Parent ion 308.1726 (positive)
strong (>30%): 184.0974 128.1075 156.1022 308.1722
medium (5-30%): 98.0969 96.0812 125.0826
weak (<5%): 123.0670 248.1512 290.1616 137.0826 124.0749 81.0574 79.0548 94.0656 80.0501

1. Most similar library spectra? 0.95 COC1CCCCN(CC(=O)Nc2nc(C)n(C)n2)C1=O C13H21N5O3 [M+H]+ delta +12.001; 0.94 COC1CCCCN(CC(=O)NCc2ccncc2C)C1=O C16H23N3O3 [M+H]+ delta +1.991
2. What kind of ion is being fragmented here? [M+H]+
3. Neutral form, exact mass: 307.1644
4. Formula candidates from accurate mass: C11H22FN5O4 (-0.8 ppm), C12H26N3O4P (-2.5 ppm), C14H21N5O3 (+2.9 ppm), C14H21F4N3 (-6.0 ppm); 15 CHNOPSFCl formulas within 10 ppm
5. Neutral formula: C14H21N5O3
6. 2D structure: COC1CCCCN(CC(=O)N2CCn3cnnc3C2)C1=O
7. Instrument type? Bruker timsTOF Pro 2
8. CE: stepped 20/40/60 eV
9. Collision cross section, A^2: 168.3
